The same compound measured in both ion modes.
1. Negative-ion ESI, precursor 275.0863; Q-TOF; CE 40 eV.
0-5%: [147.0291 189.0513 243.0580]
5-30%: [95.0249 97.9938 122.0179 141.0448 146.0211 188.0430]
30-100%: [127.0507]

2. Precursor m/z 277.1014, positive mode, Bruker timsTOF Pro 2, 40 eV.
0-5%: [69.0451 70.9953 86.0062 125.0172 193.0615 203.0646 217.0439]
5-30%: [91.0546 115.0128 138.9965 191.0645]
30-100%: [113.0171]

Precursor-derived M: 276.0936 from 275.0863 as [M-H]-, 276.0941 from 277.1014 as [M+H]+.
Which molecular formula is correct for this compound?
C14H16N2O2S
Label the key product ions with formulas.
from the [M+H]+ precursor, 191.0645 C10H11N2S+, 138.9965 C5H3N2OS+, 125.0172 C5H5N2S+, 113.0171 C4H5N2S+, 91.0546 C7H7+
Compound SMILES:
COCCC(=O)Nc1nc(Cc2ccccc2)cs1
